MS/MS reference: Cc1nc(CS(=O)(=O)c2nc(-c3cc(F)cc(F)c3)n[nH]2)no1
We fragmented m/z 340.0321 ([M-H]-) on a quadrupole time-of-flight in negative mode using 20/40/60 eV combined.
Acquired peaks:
peak	Product m/z	Abund	Annotation
1	83.0257	66
2	180.0378	68	C8H4F2N3-
3	222.0491	24
4	234.0597	12
5	242.9917	3
6	244.0000	63	C8H4F2N3O2S-
7	298.0215	15	C10H6F2N5O2S-
8	340.0325	100	C12H8F2N5O3S-
CCS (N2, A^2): 171.8
